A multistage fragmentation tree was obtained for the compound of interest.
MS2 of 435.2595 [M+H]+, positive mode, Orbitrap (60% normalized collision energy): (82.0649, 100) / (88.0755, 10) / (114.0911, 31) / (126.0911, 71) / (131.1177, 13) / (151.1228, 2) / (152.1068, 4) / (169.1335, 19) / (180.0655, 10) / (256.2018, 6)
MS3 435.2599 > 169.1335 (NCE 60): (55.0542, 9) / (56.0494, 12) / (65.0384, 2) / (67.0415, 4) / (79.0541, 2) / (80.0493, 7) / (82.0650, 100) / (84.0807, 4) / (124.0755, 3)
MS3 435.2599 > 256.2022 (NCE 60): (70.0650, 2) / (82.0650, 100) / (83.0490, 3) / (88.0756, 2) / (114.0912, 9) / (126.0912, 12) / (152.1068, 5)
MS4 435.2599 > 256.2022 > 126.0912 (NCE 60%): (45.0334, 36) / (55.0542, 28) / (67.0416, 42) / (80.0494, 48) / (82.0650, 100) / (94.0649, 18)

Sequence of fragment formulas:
C22H35N4O5+ -(C13H18N2O4)-> C9H17N2O+
C22H35N4O5+ -(C9H9NO3)-> C13H26N3O2+ -(C6H14N2O)-> C7H12NO+
FORMULA	C22H34N4O5
SMILES	COC(=O)c1c(C)[nH]c(C(=O)N2CCC(CC(=O)NCCN3CCOCC3)CC2)c1C
